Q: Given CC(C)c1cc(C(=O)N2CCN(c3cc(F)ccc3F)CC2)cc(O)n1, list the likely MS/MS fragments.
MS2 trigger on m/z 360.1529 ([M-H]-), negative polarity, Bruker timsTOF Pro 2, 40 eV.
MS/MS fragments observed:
(108.082, 4) "C7H10N-"
(113.021, 3) "C6H3F2-"
(128.031, 8) "C6H4F2N-"
(134.041, 20) "C8H5FN-"
(135.068, 4) "C8H9NO-"
(136.077, 44) "C8H10NO-"
(150.092, 2) "C9H12NO-"
(154.047, 44) "C8H6F2N-"
(162.093, 3)
(164.071, 3) "C9H10NO2-"
(178.088, 7) "C10H12NO2-"
(191.119, 6) "C11H15N2O-"
(205.099, 66) "C11H13N2O2-"
(228.083, 4)
(270.081, 4)
(271.089, 19)
(291.095, 3)
(332.158, 4) "C18H20F2N3O-"
(340.147, 11) "C19H19FN3O2-"
(360.155, 100) "C19H20F2N3O2-"
CCS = 196.4
